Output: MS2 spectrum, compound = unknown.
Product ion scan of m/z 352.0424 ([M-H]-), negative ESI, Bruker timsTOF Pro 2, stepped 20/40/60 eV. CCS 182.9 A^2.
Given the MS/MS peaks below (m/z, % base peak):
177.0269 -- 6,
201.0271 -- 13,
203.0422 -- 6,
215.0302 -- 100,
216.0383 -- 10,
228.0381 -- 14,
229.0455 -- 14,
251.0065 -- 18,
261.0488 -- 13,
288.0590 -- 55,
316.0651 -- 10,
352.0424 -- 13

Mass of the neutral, [M-H]- basis: 352.0424 + 1.0073 = 353.0497 Da
Mass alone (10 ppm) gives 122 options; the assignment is C14H10ClF2N5O2, error +1.6 ppm, RDBE 11.
Explaining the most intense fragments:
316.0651 C14H8F2N5O2-, loss of hydrogen chloride (ClH)
177.0269 C9H3F2N2-, loss of C5H6ClN3O2
Observed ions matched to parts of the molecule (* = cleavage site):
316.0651 *C(=Cc1cn(CC(=O)OC)nn1)c1nc2cc(F)c(F)cc2[nH]1
177.0269 *C=C(*)c1nc2cc(F)c(F)cc2[nH]1
So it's COC(=O)Cn1cc(C=C(Cl)c2nc3cc(F)c(F)cc3[nH]2)nn1, which fits C14H10ClF2N5O2.
